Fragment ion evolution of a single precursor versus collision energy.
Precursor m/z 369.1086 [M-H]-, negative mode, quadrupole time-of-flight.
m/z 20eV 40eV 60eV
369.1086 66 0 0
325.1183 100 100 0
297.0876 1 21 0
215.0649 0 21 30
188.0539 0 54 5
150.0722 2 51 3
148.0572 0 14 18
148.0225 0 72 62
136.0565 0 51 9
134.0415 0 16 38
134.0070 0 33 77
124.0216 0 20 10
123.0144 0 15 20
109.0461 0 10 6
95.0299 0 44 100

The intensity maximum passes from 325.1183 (C19H18FN2S-) at low energy to 95.0299 (C6H4F-) at high energy.
What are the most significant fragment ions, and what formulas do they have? 325.1183 C19H18FN2S-; 297.0876 C17H14FN2S-; 215.0649 C12H11N2S-; 188.0539 C11H10NS-; 150.0722 C9H9FN-; 148.0572 C9H7FN-; 148.0225 C8H6NS-; 136.0565 C8H7FN-
Elemental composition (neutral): C20H19FN2O2S
SMILES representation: O=C(O)c1cc(F)ccc1CN1CCC(c2nc3ccccc3s2)CC1
